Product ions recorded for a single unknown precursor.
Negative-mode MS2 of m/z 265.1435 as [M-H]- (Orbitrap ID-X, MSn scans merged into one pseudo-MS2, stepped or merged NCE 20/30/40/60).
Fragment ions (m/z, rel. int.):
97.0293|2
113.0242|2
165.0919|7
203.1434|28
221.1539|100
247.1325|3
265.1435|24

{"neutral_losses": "CO2 (carbon dioxide) to 221.1539", "formula": "C15H22O4", "np_class": "Terpenoids; Sesquiterpenoids", "name": "5,9-dihydroxy-5,7,7-trimethyl-4,5a,6,8,8a,9-hexahydro-1H-azuleno[5,6-c]furan-3-one", "smiles": "CC1(C)CC2C(O)C3=C(CC(C)(O)C2C1)C(=O)OC3"}
